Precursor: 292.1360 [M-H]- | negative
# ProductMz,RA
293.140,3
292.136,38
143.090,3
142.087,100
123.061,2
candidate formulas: C9H20FN7OS (-0.4 ppm), C16H20FNO3 (+1.9 ppm), C16H23NO2S (-5.7 ppm), C11H20F5NO2 (+6.3 ppm), C13H24FNO3S (-9.6 ppm); 18 CHNOPSFCl formulas within 10 ppm
formula: C16H20FNO3
fragments: 142.087 C7H12NO2-
smiles: Cc1ccc(F)c(CC(=O)N2CCC(CC(=O)O)CC2)c1
instrument: Bruker timsTOF Pro 2
collision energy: 20 eV
ccs: 169.6
